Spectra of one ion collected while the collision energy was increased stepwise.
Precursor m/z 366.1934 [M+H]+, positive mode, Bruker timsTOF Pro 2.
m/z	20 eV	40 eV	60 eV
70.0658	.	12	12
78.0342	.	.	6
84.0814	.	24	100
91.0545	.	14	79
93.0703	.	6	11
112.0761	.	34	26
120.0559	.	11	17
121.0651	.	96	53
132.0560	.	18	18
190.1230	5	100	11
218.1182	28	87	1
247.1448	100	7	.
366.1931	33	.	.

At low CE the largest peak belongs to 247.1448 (C14H19N2O2+); by high CE, 84.0814 (C5H10N+) is largest.
Question: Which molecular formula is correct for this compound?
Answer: C20H23N5O2
Question: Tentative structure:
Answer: O=C(COc1ccccc1CNCc1nnc2ccccn12)N1CCCC1
